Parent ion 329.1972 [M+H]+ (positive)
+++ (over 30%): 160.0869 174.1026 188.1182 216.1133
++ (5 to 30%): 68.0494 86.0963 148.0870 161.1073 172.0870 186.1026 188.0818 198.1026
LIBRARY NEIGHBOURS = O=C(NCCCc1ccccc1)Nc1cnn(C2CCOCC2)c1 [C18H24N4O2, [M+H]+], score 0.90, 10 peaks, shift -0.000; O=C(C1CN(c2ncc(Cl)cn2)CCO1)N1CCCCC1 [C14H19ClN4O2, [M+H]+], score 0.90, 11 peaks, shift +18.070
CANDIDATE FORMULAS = C18H24N4O2 (0.0 ppm), C15H28ClF3N2 (+1.9 ppm), C15H25FN4O3 (-3.5 ppm), C13H24F4N4O (+4.0 ppm), C15H30F2O3S (+4.7 ppm); 16 CHNOPSFCl formulas within 5 ppm
FORMULA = C18H24N4O2
FRAGMENTS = 216.1133 C12H14N3O+; 198.1026 C12H12N3+; 188.1182 C11H14N3+; 174.1026 C10H12N3+; 172.0870 C10H10N3+; 161.1073 C10H13N2+; 160.0869 C9H10N3+; 86.0963 C5H12N+
SMILES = C1COC(C(=O)N2CCCCC2)CN1c1nc(C)cc(C)c1C#N
NAME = 4,6-dimethyl-2-[2-(piperidine-1-carbonyl)morpholin-4-yl]pyridine-3-carbonitrile
INSTRUMENT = Orbitrap ID-X
COLLISION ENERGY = 60% (normalized)
